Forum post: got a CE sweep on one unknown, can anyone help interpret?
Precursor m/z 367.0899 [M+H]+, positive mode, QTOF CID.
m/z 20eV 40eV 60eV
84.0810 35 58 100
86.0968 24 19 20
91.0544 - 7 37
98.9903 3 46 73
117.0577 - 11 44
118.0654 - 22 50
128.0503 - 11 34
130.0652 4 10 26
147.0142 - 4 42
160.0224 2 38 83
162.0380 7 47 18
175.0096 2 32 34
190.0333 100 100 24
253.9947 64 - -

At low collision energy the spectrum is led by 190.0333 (C10H8NOS+); at high energy, 84.0810 (C5H10N+) takes over.
formula: C15H18N4O3S2
name: 4-methyl-N-[4-(piperidine-1-sulfonyl)phenyl]-1,2,3-thiadiazole-5-carboxamide
smiles: Cc1nnsc1C(=O)Nc1ccc(S(=O)(=O)N2CCCCC2)cc1
